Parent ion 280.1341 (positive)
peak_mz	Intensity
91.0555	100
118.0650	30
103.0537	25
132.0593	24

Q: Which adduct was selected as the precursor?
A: [M+H-CH3OH]+
Q: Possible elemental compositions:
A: C14H24F3NOS (-0.1 ppm), C19H21NO3 (+2.9 ppm), C10H26N5O2PS (-4.6 ppm), C12H26FN3OS2 (+9.3 ppm); 27 CHNOPSFCl formulas within 10 ppm
Q: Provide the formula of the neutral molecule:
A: C19H21NO3
Q: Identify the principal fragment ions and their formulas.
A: 118.0650 C8H8N+, 103.0537 C8H7+, 91.0555 C7H7+
Q: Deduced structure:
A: COCc1ccccc1C(=O)N1CCc2cccc(OC)c2C1
Q: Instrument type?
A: Bruker timsTOF Pro 2
Q: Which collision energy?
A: 60 eV
Q: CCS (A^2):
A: 161.6
